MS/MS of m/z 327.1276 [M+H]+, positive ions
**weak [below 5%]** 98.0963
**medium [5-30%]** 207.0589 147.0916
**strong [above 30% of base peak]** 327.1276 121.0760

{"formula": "C17H18N4OS", "smiles": "COc1ccc2sc(N3CCN(c4ccccn4)CC3)nc2c1", "instrument": "Orbitrap ID-X", "collision_energy": "NCE 20"}
